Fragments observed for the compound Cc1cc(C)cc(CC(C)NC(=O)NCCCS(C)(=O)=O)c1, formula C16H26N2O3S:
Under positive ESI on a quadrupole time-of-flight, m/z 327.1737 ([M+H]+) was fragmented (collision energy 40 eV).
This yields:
peak_mz,norm. int.,Ion
119.086,598,C9H11+
121.033,999,C4H9O2S+
138.059,212,C4H12NO2S+
147.118,99,C11H15+
CCS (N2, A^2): 172.7
